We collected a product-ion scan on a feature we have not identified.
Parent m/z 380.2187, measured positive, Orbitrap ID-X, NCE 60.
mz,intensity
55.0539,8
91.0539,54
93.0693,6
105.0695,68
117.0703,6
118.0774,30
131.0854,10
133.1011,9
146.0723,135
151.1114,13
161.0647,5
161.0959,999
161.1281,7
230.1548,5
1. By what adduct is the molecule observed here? [M+H]+
2. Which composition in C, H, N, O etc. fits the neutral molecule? C20H25N7O
3. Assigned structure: c1(C(=O)N2CCN(c3ncnc4c3nnn4C)CC2)ccc(C(C)(C)C)cc1
